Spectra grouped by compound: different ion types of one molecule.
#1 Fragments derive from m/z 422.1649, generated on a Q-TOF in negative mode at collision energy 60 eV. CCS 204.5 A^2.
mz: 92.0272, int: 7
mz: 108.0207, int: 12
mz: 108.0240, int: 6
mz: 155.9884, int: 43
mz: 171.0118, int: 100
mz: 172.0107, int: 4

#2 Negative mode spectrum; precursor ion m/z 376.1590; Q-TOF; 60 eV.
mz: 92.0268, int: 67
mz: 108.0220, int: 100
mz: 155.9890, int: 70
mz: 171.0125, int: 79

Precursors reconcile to 377.1667 from 422.1649 as [M+HCOO]-, 377.1663 from 376.1590 as [M-H]-.
{"formula": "C20H27NO4S", "fragments": "from the [M-H]- precursor, 171.0125 C7H7O3S-; 155.9890 C6H4O3S-; 92.0268 C6H4O-", "smiles": "CC(Oc1ccc(S(C)(=O)=O)cc1)C(=O)NC12CC3CC(CC(C3)C1)C2"}
